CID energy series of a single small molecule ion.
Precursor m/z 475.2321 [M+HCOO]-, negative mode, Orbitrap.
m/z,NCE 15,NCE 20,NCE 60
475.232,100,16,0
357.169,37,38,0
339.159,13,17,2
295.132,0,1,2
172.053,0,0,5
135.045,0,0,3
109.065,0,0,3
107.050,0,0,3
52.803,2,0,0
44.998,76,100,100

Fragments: 357.169 C21H25O5-; 339.159 C21H23O4-; 44.998 CHO2-
Formula: C25H34O6
Class: Lipids and lipid-like molecules > Steroids and steroid derivatives > Hydroxysteroids
Smiles: CCCC1OC2CC3C4CCC5=CC(=O)C=CC5(C)C4C(O)CC3(C)C2(C(=O)CO)O1
Name: budesonide
